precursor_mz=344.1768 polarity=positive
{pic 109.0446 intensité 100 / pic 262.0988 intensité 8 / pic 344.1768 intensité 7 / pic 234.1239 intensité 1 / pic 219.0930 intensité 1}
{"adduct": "[M+H]+", "neutral_mass": "343.1696", "candidate_formulas": "C19H22FN3O2 (-0.2 ppm), C16H26ClF4N (+1.6 ppm), C21H26ClNO (-2.2 ppm), C13H28Cl2FN5 (-3.1 ppm), C14H31ClNO4P (+4.7 ppm); 23 CHNOPSFCl formulas within 5 ppm", "formula": "C19H22FN3O2", "precursor_ion": "C19H23FN3O2+", "smiles": "Cn1nc(C(=O)N(Cc2ccccc2F)C2CCCCC2)ccc1=O", "instrument": "Orbitrap ID-X", "collision_energy": "NCE 20%"}
